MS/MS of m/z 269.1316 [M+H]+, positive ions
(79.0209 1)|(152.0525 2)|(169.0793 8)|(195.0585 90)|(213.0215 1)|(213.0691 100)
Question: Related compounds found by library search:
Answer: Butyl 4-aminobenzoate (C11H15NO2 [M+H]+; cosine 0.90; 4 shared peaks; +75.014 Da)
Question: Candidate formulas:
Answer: C13H20N2O2S (-0.8 ppm), C13H17F5 (-2.7 ppm), C21H16 (-3.3 ppm); 9 CHNOPSFCl formulas within 5 ppm
Question: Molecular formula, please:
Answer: C13H20N2O2S
Question: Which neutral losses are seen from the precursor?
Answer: C4H8 (butene) to 213.0691; C5H8O2 (a Boc group, as isobutene + CO2) to 169.0793
Question: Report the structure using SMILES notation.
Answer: CC(C)(C)OC(=O)N1CCC(c2nccs2)CC1
Question: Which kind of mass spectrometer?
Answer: Orbitrap ID-X
Question: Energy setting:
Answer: 20% (normalized)
